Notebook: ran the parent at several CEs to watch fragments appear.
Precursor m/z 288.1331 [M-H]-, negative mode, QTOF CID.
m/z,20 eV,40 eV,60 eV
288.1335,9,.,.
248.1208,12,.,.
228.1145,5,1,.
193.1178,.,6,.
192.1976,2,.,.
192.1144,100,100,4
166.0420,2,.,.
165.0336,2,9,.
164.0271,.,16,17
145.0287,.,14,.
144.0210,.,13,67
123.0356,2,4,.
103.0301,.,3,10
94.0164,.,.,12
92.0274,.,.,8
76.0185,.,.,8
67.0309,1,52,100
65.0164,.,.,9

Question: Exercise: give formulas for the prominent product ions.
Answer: 248.1208 C13H15FN3O-, 192.1144 C10H14N3O-, 164.0271 C7H3FN3O-, 94.0164 C4H2N2O-
Question: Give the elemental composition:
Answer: C13H18F3N3O
Question: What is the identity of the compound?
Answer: N-cyclohexyl-N-(3,3,3-trifluoropropyl)-1H-pyrazole-3-carboxamide
Question: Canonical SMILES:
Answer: O=C(c1cc[nH]n1)N(CCC(F)(F)F)C1CCCCC1
